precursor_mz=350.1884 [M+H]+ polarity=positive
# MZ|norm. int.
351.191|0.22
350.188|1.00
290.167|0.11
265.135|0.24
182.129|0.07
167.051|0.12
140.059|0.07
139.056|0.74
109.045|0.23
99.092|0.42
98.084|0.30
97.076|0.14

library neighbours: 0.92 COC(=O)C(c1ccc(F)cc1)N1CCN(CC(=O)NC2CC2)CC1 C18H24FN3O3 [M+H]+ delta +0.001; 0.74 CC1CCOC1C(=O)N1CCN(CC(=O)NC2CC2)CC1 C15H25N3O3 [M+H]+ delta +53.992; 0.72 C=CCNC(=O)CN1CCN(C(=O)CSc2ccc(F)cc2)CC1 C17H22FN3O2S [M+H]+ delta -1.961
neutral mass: 349.1802
formula: C18H24FN3O3
groups: ester; amide; methoxy; tertiary amine; benzene ring; piperazine; aryl fluoride
smiles: C=CCNC(=O)CN1CCN(C(C(=O)OC)c2ccc(F)cc2)CC1
instrument: Bruker timsTOF Pro 2
collision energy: stepped 20/40/60 eV
ccs: 182.8
